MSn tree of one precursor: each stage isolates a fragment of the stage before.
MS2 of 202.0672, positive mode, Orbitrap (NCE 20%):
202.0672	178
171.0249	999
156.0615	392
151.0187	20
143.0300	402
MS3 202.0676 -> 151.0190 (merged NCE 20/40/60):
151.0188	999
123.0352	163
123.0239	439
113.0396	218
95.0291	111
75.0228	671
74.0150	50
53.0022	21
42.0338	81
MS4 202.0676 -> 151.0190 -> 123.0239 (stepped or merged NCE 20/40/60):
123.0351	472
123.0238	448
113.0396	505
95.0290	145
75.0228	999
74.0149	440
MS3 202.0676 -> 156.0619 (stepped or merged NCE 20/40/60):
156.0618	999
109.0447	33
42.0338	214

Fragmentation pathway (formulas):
C9H10F2NO2+ -(CH6FN)-> C8H4FO2+ -(CO)-> C7H4FO+
C9H10F2NO2+ -(CH2O2)-> C8H8F2N+
Q: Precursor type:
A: [M+H]+
Q: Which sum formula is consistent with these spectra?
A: C9H9F2NO2
Q: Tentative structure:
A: CNC(C(=O)O)c1ccc(F)cc1F
